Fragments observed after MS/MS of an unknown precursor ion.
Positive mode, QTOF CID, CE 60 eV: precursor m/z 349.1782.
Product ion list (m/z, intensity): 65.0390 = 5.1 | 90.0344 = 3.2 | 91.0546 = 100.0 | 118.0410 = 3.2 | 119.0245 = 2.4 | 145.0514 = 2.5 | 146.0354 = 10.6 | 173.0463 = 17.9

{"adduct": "[M+H]+", "precursor_ion": "C19H21N6O+", "fragments": "173.0463 C8H5N4O+; 91.0546 C7H7+; 90.0344 C6H4N+; 65.0390 C5H5+", "formula": "C19H20N6O", "rdbe": "13", "groups": "amide; tertiary amine; benzene ring; pyridine; pyrrolidine", "smiles": "c1ccc(CN2CCC(NC(=O)c3cccnc3-n3cncn3)C2)cc1"}
